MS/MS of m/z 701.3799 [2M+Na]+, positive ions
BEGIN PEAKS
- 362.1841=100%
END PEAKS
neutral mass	339.1947
formula	C20H25N3O2
instrument	Bruker timsTOF Pro 2
collision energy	20 eV
ccs	272.4
